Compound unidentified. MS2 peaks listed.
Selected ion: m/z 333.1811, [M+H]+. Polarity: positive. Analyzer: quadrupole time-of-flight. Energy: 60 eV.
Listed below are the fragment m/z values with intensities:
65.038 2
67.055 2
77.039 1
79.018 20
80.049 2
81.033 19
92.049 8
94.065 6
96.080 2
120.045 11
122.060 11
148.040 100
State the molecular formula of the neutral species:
C18H24N2O4
Which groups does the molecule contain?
ester, amide, furan
Molecular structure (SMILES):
CCOC(=O)c1[nH]c(C)c(C(=O)NC(C)CCc2ccco2)c1C
